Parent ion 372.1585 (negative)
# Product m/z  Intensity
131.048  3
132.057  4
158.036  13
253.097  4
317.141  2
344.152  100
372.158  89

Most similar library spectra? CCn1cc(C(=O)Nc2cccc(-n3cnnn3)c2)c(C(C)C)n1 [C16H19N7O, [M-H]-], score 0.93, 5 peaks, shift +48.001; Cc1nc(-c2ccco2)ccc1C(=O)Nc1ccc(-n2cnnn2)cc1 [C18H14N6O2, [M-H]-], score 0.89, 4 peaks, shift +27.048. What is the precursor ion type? [M-H]-. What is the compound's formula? C20H19N7O. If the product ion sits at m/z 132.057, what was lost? C13H12N4O. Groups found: amide, benzene ring, pyrazole. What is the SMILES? Cc1nn(Cc2ccccc2)c(C)c1C(=O)Nc1cccc(-n2cnnn2)c1. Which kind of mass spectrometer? Bruker timsTOF Pro 2. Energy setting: 20 eV. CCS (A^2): 199.4.
